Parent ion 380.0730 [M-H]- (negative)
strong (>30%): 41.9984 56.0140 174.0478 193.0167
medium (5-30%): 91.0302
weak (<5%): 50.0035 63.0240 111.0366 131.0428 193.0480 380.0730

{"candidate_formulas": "C16H14ClF2N5O2 (-0.3 ppm), C11H11F4N7O4 (-1.5 ppm), C12H15F3N5O4P (-2.9 ppm), C11H14ClF6N5O (+3.1 ppm); 73 CHNOPSFCl formulas within 5 ppm", "formula": "C16H14ClF2N5O2", "groups": "amide, benzene ring, pyrazole, aryl chloride", "smiles": "Cn1cc(C(=O)NCCc2nc(-c3ccc(Cl)cc3)no2)c(C(F)F)n1", "instrument": "Orbitrap ID-X, MSn scans merged into one pseudo-MS2", "collision_energy": "NCE 15/20/40/60 merged"}
